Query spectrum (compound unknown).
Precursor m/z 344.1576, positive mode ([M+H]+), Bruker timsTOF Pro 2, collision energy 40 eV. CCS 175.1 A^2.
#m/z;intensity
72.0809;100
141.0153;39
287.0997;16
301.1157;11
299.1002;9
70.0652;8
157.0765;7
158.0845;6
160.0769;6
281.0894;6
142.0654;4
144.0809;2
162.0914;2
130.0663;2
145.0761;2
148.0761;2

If [M+H]+ is correct, the neutral compound is 344.1576 - 1.0073 = 343.1503 Da.
Got 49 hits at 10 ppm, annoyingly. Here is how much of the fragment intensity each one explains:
C19H19F2N3O +2.1 ppm, 97%
C9H20F3N9S -3.3 ppm, 98%
C12H22N7O3P -5.4 ppm, 100%
C15H26N3O2PS +5.8 ppm, 100%
C14H22FN5O2S +7.3 ppm, 100%
Peak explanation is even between C19H19F2N3O and C12H22N7O3P. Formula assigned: C19H19F2N3O (+2.1 ppm, RDBE 11).
Sub-formulas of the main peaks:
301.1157 C17H15F2N2O+, loss of C2H5N
299.1002 C17H13F2N2O+, loss of dimethylamine or ethylamine (C2H7N)
287.0997 C16H13F2N2O+, loss of C3H7N
157.0765 C10H9N2+, loss of C9H11F2NO
141.0153 C7H3F2O+, loss of C12H17N3
72.0809 C4H10N+, loss of C15H10F2N2O
70.0652 C4H8N+, loss of C15H12F2N2O
Fragment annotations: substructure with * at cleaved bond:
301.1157 *CCn1ccc2ccc(NC(=O)c3c(F)cccc3F)cc21
299.1002 *CCn1ccc2ccc(NC(=O)c3c(F)cccc3F)cc21
287.0997 *Cn1ccc2ccc(NC(=O)c3c(F)cccc3F)cc21
157.0765 *CCn1ccc2ccc(N*)cc21
Solution: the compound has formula C19H19F2N3O and SMILES CN(C)CCn1ccc2ccc(NC(=O)c3c(F)cccc3F)cc21.
